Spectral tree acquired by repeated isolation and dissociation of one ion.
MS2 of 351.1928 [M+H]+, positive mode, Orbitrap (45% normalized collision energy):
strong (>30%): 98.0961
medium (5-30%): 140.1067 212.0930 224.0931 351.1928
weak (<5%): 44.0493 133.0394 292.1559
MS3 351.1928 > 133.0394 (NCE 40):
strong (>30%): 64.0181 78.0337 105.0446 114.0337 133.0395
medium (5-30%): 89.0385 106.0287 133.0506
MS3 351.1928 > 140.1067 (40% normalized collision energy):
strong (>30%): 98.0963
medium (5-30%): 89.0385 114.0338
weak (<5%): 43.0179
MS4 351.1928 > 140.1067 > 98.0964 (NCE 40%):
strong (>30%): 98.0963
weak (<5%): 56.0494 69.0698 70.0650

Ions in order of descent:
C19H23N6O+ -(C11H9N5)-> C8H14NO+ -(C2H2O)-> C6H12N+
{"formula": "C19H22N6O", "smiles": "CC(=O)N1CCC(CNc2ncnc3c2ncn3-c2ccccc2)CC1"}
